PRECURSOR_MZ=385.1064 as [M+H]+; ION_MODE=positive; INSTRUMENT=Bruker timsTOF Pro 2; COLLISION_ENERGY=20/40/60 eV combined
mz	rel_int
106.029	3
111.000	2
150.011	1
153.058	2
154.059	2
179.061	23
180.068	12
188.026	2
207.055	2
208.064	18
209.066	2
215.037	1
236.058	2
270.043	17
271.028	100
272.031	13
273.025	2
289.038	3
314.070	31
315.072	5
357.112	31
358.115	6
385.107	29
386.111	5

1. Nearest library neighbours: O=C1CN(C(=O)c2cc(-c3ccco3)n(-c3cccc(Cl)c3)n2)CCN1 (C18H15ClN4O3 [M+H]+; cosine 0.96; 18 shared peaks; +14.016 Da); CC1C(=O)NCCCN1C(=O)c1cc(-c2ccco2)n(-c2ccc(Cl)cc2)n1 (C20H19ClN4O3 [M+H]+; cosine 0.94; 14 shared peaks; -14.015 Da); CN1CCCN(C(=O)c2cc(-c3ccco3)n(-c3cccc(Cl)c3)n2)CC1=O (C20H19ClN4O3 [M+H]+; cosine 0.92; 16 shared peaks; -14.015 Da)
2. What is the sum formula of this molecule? C19H17ClN4O3
3. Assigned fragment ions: 357.112 C18H18ClN4O2+, 314.070 C16H13ClN3O2+, 271.028 C14H8ClN2O2+
4. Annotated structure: CC1C(=O)NCCN1C(=O)c1cc(-c2ccco2)n(-c2ccc(Cl)cc2)n1
